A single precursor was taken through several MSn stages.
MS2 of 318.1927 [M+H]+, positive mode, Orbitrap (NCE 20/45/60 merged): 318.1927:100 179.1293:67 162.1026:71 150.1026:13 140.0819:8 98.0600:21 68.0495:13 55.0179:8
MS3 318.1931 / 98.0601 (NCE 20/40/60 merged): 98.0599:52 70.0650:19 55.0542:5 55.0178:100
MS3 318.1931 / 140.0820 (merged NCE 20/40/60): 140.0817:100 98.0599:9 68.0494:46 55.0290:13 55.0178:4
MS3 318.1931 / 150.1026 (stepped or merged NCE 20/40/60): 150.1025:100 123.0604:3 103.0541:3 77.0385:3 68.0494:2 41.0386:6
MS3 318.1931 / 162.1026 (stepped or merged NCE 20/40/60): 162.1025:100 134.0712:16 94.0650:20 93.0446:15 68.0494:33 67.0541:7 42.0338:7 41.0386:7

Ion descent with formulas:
C16H24N5O2+, minus C11H16N4O gives C5H8NO+
C16H24N5O2+, minus C8H12N2O2 gives C8H12N3+
C16H24N5O2+, minus C7H12N2O2 gives C9H12N3+
Question: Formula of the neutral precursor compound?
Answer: C16H23N5O2
Question: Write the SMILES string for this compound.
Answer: O=C(CC1CCCC(=O)N1)NCc1nnc(C2CC2)n1C1CC1
